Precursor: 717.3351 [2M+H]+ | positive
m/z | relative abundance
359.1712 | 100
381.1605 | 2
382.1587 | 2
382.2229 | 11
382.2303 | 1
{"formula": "C18H22N4O4", "precursor_ion": "C36H45N8O8+", "fragments": "359.1712 C18H23N4O4+", "instrument": "Bruker timsTOF Pro 2", "collision_energy": "20 eV", "ccs": "258.3"}
